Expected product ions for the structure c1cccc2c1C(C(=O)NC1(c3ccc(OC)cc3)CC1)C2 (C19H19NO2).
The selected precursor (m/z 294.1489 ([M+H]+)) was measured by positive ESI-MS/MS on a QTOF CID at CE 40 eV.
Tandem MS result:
# HIGH (above 30% of base peak)
103.0544 [C8H7+]	164.1074 [C10H14NO+]
# MID (5-30%)
77.0394 [C6H5+]	91.0549 [C7H7+]	94.0424 [C6H6O+]	107.0500 [C7H7O+]	109.0649 [C7H9O+]	115.0542 [C9H7+]	117.0695 [C9H9+]	132.0558 [C9H8O+]	147.0805 [C10H11O+]
# LOW (below 5%)
104.0633 [C8H8+]	119.0853 [C9H11+]	131.0497 [C9H7O+]	134.0606 [C8H8NO+]	149.0842 [C9H11NO+]
